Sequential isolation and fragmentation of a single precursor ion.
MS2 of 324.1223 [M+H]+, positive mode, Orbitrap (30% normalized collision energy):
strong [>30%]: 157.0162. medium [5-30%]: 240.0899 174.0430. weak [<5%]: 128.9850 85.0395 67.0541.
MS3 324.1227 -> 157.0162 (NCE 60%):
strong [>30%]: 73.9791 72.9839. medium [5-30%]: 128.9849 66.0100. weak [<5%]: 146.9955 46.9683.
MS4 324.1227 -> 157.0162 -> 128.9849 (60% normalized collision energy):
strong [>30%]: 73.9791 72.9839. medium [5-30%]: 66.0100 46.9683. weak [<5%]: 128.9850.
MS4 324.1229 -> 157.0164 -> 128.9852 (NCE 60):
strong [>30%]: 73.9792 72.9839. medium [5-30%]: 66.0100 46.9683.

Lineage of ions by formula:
C14H19ClN5O2+ -(C8H13N3O)-> C6H6ClN2O+ -(C2H4)-> C4H2ClN2O+
C14H19ClN5O2+ -(C8H13N3O)-> C6H6ClN2O+ -(C2H4)-> C4H2ClN2O+
formula: C14H18ClN5O2
smiles: CCn1ncc(Cl)c1C(=O)NC1CCCC1Oc1cn[nH]c1
